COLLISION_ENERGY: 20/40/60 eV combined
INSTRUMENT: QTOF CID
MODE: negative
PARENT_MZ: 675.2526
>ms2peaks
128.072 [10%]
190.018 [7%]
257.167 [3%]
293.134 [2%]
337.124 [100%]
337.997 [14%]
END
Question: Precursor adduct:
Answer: [2M-H]-
Question: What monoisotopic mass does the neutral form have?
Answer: 338.1300
Question: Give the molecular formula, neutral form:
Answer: C16H22N2O4S
Question: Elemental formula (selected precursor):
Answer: C32H43N4O8S2-
Question: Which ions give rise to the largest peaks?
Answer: 190.018 C6H8NO4S-, 128.072 C6H10NO2-
Question: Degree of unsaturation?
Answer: 7
Question: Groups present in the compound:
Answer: carboxylic acid, sulfonamide, benzene ring, piperidine
Question: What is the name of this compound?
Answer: 1-({[(1R,2R)-2-phenylcyclopropyl]methyl}sulfamoyl)piperidine-3-carboxylic acid
Question: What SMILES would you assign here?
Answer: O=C(O)C1CCCN(S(=O)(=O)NCC2CC2c2ccccc2)C1
